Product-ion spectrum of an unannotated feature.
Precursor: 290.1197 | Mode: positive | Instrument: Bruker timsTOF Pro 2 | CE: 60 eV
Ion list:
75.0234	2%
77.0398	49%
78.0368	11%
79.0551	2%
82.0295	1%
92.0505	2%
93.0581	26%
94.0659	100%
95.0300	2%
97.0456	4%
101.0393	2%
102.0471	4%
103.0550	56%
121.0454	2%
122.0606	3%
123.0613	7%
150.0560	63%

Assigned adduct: [M+H]+. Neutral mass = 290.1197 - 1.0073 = 289.1124 Da.
Accurate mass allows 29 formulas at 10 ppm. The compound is C16H16FNO3 (+3.5 ppm, 9 rings plus double bonds).
What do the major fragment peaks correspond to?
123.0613 C8H8F+, loss of C8H9NO3
97.0456 C6H6F+, loss of C10H11NO3
With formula C16H16FNO3, the structure that explains the spectrum is Cc1cc(C)c(C(=O)OCCc2ccccc2F)c(=O)[nH]1.
